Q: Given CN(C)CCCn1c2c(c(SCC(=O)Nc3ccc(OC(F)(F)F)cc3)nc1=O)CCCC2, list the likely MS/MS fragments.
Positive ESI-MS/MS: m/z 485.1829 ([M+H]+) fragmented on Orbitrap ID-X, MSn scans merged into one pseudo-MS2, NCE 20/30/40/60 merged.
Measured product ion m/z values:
58.0650:23 "C3H8N+";84.0805:100 "C5H10N+";86.0962:73 "C5H12N+";237.1058:6 "C12H17N2OS+";263.0849:13 "C13H15N2O2S+";
308.1427:70 "C15H22N3O2S+";440.1250:9 "C20H21F3N3O3S+";485.1821:25 "C22H28F3N4O3S+"
